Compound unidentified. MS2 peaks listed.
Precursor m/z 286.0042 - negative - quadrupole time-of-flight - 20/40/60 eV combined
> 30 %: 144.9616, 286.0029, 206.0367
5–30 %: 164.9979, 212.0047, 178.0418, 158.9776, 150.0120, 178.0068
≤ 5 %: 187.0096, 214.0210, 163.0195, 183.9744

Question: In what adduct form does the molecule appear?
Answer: [M-H]-
Question: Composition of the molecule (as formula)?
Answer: C12H11Cl2NO3
Question: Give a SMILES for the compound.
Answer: O=C(O)CN(C(=O)c1cc(Cl)ccc1Cl)C1CC1
